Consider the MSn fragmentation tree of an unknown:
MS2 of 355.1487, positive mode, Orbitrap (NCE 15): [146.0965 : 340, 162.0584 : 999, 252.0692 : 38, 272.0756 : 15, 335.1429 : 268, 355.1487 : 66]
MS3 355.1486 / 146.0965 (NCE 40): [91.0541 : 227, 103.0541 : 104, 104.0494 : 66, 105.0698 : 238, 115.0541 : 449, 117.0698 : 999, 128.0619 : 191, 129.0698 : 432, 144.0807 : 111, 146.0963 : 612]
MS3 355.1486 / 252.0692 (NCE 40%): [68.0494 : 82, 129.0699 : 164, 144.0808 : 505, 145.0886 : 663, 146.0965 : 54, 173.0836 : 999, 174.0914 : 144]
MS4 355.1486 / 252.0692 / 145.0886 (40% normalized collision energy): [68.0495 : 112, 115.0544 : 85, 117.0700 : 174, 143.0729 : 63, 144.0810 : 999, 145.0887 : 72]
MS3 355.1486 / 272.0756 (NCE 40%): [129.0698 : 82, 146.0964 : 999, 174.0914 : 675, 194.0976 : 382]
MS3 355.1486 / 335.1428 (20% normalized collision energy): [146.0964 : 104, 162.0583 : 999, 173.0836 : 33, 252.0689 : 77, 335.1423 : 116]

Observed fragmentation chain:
C17H24FN2O3S+, minus C7H12FNO3S gives C10H12N+
C17H24FN2O3S+, minus FH gives C17H23N2O3S+
{"adduct": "[M+H]+", "formula": "C17H23FN2O3S", "smiles": "CS(=O)(=O)N1CCCCC1C(=O)N1CCC(F)(c2ccccc2)C1"}
